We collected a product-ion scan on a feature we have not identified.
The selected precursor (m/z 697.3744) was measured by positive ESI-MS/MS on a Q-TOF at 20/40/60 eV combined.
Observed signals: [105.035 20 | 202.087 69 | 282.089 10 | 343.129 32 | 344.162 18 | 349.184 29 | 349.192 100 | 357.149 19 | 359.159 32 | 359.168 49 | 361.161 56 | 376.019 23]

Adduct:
[2M+H]+
What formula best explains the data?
C22H24N2O2
Proposed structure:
O=C(C1CCCN1C(=O)c1ccccc1)N1CC(Cc2ccccc2)C1
